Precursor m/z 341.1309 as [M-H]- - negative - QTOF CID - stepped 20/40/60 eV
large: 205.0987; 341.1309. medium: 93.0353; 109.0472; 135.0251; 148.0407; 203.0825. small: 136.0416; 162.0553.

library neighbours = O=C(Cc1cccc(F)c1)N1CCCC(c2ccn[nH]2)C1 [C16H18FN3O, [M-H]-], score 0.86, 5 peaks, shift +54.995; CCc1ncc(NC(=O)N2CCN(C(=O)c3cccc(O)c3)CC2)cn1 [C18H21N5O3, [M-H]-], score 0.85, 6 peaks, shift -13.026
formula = C19H19FN2O3
precursor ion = C19H18FN2O3-
fragments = 205.0987 C11H13N2O2-, 148.0407 C8H6NO2-, 135.0251 C8H4FO-
smiles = O=C(Cc1ccccc1F)N1CCN(C(=O)c2cccc(O)c2)CC1
